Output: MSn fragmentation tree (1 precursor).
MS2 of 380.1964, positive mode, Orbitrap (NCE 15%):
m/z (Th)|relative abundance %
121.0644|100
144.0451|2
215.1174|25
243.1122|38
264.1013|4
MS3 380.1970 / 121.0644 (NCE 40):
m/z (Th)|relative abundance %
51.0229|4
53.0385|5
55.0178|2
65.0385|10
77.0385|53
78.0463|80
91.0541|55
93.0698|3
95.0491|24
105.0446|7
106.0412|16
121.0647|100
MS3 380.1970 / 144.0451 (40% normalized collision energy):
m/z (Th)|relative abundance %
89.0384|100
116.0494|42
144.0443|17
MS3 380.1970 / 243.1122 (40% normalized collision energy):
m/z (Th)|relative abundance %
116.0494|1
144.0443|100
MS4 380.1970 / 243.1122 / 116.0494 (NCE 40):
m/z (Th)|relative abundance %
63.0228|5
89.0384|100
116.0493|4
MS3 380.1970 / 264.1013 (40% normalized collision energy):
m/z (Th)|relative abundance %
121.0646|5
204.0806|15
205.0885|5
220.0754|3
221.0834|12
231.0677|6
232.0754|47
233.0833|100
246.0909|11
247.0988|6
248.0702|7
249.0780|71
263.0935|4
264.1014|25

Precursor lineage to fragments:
C22H26N3O3+, minus C14H17N3O2 gives C8H9O+
C22H26N3O3+, minus C13H20N2O2 gives C9H6NO+
C22H26N3O3+, minus C8H11NO gives C14H15N2O2+, minus C6H9NO2 gives C8H6N+
Adduct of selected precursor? [M+H]+
Neutral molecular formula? C22H25N3O3
Molecular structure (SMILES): COc1ccc(CNC(=O)C(NC(=O)c2cc3ccccc3[nH]2)C(C)C)cc1
Identify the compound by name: EiM08-08769
